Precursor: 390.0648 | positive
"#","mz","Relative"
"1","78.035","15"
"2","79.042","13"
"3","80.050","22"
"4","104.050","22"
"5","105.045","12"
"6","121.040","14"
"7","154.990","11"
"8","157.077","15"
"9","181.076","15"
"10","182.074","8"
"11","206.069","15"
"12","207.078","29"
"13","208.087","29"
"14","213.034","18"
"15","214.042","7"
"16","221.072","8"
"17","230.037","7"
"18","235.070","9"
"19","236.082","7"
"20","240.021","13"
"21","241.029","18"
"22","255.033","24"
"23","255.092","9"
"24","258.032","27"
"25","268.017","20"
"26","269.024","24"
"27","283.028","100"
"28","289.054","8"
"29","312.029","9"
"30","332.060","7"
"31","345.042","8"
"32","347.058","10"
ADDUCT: [M+H]+
NEUTRAL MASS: 389.0567
FORMULA: C21H12ClN3O3
PRECURSOR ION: C21H13ClN3O3+
FRAGMENTS: 283.028 C15H8ClN2O2+; 268.017 C15H7ClNO2+; 255.033 C14H8ClN2O+; 240.021 C14H7ClNO+; 121.040 C6H5N2O+; 80.050 C5H6N+; 79.042 C5H5N+; 78.035 C5H4N+
SMILES: O=C1c2oc3ccc(Cl)cc3c(=O)c2C(c2ccncc2)N1c1ccccn1
NAME: 7-chloro-2-(pyridin-2-yl)-1-(pyridin-4-yl)-1H,2H,3H,9H-chromeno[2,3-c]pyrrole-3,9-dione
INSTRUMENT: Bruker timsTOF Pro 2
COLLISION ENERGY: 60 eV
CCS: 191.7
